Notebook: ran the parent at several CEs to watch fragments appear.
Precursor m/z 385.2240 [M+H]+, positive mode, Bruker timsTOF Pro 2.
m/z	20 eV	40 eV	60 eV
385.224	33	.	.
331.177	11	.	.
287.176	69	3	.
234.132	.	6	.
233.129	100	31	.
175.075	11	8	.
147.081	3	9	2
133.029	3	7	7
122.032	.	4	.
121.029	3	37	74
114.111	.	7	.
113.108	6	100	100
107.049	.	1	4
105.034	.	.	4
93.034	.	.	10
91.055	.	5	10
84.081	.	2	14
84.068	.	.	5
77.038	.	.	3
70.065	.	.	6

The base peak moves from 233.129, C13H17N2O2+, at the lowest energy to 113.108, C6H13N2+, at the highest.
{"fragments": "331.177 C17H23N4O3+; 287.176 C17H23N2O2+; 233.129 C13H17N2O2+; 175.075 C11H11O2+; 121.029 C7H5O2+; 113.108 C6H13N2+; 93.034 C6H5O+; 91.055 C7H7+", "formula": "C21H28N4O3", "smiles": "CCc1noc(C(C)N2CCN(C(=O)c3ccccc3OCC3CC3)CC2)n1"}
